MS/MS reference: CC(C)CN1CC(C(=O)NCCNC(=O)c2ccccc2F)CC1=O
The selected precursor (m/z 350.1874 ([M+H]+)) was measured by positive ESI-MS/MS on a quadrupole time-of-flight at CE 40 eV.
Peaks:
123.025:100 (C7H4FO+)
166.067:64 (C9H9FNO+)
86.097:28 (C5H12N+)
95.030:7 (C6H4F+)
165.083:6 (C9H10FN2+)
126.055:6 (C6H8NO2+)
84.045:4 (C4H6NO+)
